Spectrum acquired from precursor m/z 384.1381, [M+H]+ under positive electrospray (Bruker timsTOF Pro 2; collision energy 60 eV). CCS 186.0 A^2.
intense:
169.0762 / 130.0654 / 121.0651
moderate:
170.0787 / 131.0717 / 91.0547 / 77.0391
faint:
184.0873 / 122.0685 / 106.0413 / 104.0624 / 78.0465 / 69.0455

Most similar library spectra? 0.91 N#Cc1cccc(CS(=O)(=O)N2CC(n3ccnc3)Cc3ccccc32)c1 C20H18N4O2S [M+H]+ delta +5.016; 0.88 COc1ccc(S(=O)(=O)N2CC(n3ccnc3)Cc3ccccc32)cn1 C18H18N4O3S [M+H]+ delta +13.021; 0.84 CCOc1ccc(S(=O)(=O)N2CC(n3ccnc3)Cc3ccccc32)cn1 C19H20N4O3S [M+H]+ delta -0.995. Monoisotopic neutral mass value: 383.1304. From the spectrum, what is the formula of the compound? C20H21N3O3S. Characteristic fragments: 91.0547 = benzyl/tropylium, 77.0391 = phenyl. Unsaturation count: 12. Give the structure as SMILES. COc1cccc(CS(=O)(=O)N2CC(n3ccnc3)Cc3ccccc32)c1.
